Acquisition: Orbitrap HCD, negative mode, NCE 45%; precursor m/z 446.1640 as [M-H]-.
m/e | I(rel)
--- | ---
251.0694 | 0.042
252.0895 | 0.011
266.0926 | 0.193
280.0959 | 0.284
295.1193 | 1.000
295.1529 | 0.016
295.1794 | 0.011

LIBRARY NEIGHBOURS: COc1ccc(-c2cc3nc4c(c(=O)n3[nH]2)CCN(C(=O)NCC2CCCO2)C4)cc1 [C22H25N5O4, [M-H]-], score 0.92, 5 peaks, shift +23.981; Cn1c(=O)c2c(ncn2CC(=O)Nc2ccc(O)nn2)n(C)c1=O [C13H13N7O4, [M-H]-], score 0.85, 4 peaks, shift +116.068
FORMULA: C24H22FN5O3
FRAGMENTS: 295.1193 C16H15N4O2-, 266.0926 C15H12N3O2-
RDBE: 16
SMILES: COc1ccc(-c2cc3nc4c(c(=O)n3[nH]2)CN(C(=O)NCc2cccc(F)c2)CC4)cc1
